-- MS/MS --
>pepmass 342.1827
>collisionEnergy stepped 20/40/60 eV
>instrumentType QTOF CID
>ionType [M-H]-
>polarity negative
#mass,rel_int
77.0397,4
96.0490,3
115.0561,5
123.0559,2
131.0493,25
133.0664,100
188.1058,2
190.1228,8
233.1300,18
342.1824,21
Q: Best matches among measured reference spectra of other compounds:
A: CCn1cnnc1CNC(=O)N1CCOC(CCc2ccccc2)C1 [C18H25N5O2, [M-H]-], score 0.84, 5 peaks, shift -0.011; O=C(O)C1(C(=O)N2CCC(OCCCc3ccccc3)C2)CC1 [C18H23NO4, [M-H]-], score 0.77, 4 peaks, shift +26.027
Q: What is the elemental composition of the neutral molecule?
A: C19H25N3O3
Q: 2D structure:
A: Cc1noc(C)c1CNC(=O)N1CCOC(CCc2ccccc2)C1
